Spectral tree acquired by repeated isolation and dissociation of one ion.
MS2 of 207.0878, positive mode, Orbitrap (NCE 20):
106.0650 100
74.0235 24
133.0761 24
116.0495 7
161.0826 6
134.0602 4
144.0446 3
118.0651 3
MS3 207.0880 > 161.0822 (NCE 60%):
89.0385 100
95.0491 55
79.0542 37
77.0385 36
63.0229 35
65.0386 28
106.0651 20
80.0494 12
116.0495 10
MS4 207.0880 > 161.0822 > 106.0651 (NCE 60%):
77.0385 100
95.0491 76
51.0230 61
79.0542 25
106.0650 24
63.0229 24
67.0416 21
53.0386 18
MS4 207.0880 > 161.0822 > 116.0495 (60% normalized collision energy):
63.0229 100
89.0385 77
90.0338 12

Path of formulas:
C9H11N4O2+ -(CH2O2)-> C8H9N4+ -(CHN3)-> C7H8N+
C9H11N4O2+ -(CH2O2)-> C8H9N4+ -(H3N3)-> C8H6N+
Q: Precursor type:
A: [M+H]+
Q: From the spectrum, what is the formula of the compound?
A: C9H10N4O2
Q: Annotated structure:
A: [N-]=[N+]=Nc1ccc(CC(N)C(=O)O)cc1
Q: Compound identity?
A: 4-Azido-L-phenylalanine
